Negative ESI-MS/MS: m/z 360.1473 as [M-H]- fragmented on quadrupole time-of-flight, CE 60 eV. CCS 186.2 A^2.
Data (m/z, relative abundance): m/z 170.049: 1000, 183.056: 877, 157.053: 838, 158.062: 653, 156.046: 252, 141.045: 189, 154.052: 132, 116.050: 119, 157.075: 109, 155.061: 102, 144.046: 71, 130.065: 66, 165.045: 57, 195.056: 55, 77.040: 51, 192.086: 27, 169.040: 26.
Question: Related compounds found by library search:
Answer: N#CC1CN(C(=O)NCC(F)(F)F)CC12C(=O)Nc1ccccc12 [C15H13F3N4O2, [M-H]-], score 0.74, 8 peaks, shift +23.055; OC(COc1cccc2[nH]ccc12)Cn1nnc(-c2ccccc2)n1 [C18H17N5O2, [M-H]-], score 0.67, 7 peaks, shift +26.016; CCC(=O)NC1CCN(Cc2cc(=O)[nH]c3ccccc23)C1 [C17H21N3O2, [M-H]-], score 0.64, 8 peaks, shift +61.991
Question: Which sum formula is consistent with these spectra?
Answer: C20H19N5O2
Question: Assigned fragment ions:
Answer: 183.056 C11H7N2O-; 158.062 C10H8NO-; 157.053 C8H5N4-
Question: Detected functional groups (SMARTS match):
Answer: amide; lactam; nitrile; benzene ring; pyrrolidine; alkyne
Question: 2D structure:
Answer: C#CCCC1(CCC(=O)N2CC(C#N)C3(C2)C(=O)Nc2ccccc23)N=N1
